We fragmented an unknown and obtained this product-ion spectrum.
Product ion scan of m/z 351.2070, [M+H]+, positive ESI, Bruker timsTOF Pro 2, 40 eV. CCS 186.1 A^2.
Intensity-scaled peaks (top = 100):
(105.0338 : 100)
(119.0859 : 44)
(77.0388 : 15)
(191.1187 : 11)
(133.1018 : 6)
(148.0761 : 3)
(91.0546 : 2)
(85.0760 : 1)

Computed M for [M+H]+: 351.2070 - 1.0073 = 350.1997
10 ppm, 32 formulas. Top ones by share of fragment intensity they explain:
C22H26N2O2 +0.8 ppm, 100%
C19H27FN2O3 -2.4 ppm, 100%
C15H23FN8O +5.2 ppm, 100%
Rather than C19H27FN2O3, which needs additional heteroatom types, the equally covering C22H26N2O2 is selected (+0.8 ppm, RDBE 11).
Candidate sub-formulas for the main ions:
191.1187 C11H15N2O+, loss of C11H12O
148.0761 C9H10NO+, loss of C13H17NO
133.1018 C10H13+, loss of C12H14N2O2
119.0859 C9H11+, loss of C13H16N2O2
105.0338 C7H5O+, loss of C15H22N2O; benzoyl
77.0388 C6H5+, loss of C16H22N2O2; phenyl
Possible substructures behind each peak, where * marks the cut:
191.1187 *N1CCN(C(=O)c2ccccc2)CC1
133.1018 *CCc1ccc(C)cc1C
119.0859 *Cc1ccc(C)cc1C
105.0338 *C(=O)c1ccccc1
Formula C22H26N2O2 - structure c1(C(=O)N2CCN(C(=O)CCc3ccc(C)cc3C)CC2)ccccc1.
